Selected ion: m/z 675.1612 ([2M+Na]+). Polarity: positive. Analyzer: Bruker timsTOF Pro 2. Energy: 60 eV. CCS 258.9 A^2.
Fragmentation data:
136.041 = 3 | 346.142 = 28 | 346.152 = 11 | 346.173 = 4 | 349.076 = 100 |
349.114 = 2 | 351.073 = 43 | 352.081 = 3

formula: C15H19ClN2O2S
smiles: O=C(c1ccc(Cl)cn1)N(CC1CCCO1)C1CCSC1
